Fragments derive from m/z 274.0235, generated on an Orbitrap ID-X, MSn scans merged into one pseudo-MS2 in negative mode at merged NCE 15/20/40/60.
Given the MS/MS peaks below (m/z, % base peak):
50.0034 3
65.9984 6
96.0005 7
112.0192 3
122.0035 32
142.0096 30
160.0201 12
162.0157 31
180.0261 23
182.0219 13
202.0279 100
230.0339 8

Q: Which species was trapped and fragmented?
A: [M-H]-
Q: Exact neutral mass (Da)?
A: 275.0318
Q: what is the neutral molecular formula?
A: C10H5F4N3O2
Q: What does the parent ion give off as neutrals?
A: CO2 (carbon dioxide) to 230.0339
Q: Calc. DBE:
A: 8
Q: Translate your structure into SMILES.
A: O=C(O)c1nnn(-c2ccc(F)cc2)c1C(F)(F)F
